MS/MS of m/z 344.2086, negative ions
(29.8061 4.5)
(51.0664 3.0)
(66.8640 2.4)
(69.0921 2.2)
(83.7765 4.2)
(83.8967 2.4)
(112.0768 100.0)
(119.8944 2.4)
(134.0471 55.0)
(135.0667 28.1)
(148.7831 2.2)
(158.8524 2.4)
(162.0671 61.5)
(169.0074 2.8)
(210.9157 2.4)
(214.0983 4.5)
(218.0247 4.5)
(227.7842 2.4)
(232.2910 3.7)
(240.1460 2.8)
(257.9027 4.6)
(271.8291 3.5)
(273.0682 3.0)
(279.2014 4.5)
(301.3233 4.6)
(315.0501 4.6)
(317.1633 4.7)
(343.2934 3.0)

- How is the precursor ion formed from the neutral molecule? [M-H]-
- Candidate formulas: C18H27N5O2 (-1.7 ppm), C10H29ClFN9O (-2.6 ppm), C15H28FN5O3 (-5.0 ppm), C16H32N3O3P (-6.5 ppm), C15H30F3NO4 (+9.2 ppm); 19 CHNOPSFCl formulas within 10 ppm
- Molecular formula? C18H27N5O2
- SMILES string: CCCC(=O)N1CCCC(C(=O)Nc2cncnc2N2CCCC2)C1
- What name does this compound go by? 1-butanoyl-N-[4-(pyrrolidin-1-yl)pyrimidin-5-yl]piperidine-3-carboxamide
- Instrument: Bruker timsTOF Pro 2
- Energy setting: 60 eV
- Collision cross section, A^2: 195.8
